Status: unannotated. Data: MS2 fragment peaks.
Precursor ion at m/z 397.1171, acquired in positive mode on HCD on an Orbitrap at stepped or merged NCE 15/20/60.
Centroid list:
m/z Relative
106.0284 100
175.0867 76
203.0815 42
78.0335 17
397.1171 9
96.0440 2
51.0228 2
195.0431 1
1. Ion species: [M+H]+
2. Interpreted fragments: 203.0815 C11H11N2O2+; 175.0867 C10H11N2O+; 106.0284 C6H4NO+; 78.0335 C5H4N+
3. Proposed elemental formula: C19H17ClN6O2
4. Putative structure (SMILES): c1cnccc1C(=O)N1CCCC1C(=O)Nc1ccn(-c2ncccc2Cl)n1
5. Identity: N-[1-(3-chloropyridin-2-yl)-1H-pyrazol-3-yl]-1-(pyridine-4-carbonyl)pyrrolidine-2-carboxamide
